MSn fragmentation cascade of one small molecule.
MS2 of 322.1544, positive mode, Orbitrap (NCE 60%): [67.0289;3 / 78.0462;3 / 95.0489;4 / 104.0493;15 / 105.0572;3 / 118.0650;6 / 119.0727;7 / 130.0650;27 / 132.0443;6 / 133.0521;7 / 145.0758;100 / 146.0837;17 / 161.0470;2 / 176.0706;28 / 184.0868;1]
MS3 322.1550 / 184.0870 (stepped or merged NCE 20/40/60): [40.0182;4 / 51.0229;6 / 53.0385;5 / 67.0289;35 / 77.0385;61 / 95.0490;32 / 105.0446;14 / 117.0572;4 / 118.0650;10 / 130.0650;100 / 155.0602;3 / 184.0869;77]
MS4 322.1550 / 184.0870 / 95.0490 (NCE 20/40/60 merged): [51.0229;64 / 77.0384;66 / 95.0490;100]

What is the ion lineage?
C19H20N3O2+, minus C8H10O2 gives C11H10N3+
ADDUCT: [M+H]+
FORMULA: C19H19N3O2
SMILES: N1(C(C#N)c2ccc(OC)c(OC)c2)CCC(c2ccccc2)=N1
NAME: (3,4-dimethoxyphenyl)(3-phenyl-4,5-dihydro-1H-pyrazol-1-yl)acetonitrile
